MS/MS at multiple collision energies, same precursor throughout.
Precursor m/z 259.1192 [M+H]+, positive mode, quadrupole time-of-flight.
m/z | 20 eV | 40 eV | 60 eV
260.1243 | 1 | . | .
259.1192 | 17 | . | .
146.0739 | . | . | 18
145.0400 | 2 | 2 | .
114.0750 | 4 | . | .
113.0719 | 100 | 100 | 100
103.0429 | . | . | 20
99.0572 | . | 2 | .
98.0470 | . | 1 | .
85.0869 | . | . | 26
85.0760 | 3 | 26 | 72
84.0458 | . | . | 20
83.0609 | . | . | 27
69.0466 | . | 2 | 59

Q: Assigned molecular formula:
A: C13H14N4O2
Q: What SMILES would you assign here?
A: n1c(-c2ccccc2)noc1N1CCN(C)C(=O)C1
Q: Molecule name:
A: 1-methyl-4-(3-phenyl-1,2,4-oxadiazol-5-yl)piperazin-2-one
